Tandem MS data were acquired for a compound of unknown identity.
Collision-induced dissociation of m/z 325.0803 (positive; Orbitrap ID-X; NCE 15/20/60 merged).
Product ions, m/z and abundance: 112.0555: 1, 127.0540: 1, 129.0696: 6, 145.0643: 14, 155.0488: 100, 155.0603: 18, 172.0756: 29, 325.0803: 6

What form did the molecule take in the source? [M+H]+
What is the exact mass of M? 324.0733
Best-matching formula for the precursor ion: C18H14FN2OS+
Write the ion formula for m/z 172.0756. C11H10NO+
Anyone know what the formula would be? C18H13FN2OS
Substructures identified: amide; aniline nitrogen; benzene ring; aryl fluoride
Annotated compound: N-[(2-fluorophenyl)carbamothioyl]naphthalene-2-carboxamide
Suggested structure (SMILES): O=C(NC(=S)Nc1ccccc1F)c1ccc2ccccc2c1
